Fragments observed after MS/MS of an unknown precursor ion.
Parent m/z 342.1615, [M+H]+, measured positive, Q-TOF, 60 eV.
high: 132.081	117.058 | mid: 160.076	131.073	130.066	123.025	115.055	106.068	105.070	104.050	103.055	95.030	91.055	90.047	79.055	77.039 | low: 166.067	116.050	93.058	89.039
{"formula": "C19H20FN3O2", "smiles": "Cc1nc(C2CC2)ccc1C(=O)NCCNC(=O)c1ccc(F)cc1"}
